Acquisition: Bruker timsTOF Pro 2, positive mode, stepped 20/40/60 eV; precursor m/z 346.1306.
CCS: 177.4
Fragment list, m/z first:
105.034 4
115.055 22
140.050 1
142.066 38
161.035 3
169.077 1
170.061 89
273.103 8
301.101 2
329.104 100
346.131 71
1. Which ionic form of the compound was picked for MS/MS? [M+H]+
2. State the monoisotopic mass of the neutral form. 345.1226
3. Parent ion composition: C19H16N5O2+
4. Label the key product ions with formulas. 329.104 C19H13N4O2+, 170.061 C11H8NO+, 142.066 C10H8N+, 105.034 C7H5O+
5. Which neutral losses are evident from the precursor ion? H3N (ammonia) to 329.104
6. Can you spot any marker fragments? 105.034 = benzoyl
7. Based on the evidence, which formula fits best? C19H15N5O2
8. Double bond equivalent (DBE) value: 15
9. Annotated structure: Cc1ccc2cc(C(=O)Nc3ccc4[nH]nc(C(N)=O)c4c3)ccc2n1
